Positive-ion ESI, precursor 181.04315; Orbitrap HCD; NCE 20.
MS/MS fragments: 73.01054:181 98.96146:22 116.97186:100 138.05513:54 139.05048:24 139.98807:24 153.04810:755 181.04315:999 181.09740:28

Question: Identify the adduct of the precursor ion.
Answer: [M+H-H2O]+
Question: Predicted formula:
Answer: C8H10N2O2S
Question: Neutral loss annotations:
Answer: CO (carbon monoxide) to 153.04810
Question: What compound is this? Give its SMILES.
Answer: Cc1nsc(NC2CC2)c1C(=O)O
Question: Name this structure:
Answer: 5-(cyclopropylamino)-3-methyl-1,2-thiazole-4-carboxylic acid
